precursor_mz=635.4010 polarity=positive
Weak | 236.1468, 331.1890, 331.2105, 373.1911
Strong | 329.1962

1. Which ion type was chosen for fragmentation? [2M+Na]+
2. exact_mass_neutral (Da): 306.2056
3. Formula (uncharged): C16H26N4O2
4. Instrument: Bruker timsTOF Pro 2
5. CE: 60 eV
6. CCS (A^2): 260.3
